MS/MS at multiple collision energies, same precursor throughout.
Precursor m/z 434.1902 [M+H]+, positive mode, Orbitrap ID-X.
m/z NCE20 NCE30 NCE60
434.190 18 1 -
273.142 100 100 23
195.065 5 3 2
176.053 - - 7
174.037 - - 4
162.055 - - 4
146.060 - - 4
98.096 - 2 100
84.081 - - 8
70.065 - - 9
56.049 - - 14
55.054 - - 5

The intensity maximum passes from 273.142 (C16H21N2S+) at low energy to 98.096 (C6H12N+) at high energy.
{"fragments": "273.142 C16H21N2S+, 98.096 C6H12N+, 56.049 C3H6N+", "formula": "C25H27N3O2S", "class": "Organoheterocyclic compounds > Diazinanes > Piperazines", "name": "Brexpiprazole", "smiles": "c12ccc(OCCCCN3CCN(c4cccc5sccc45)CC3)cc1[nH]c(=O)cc2"}
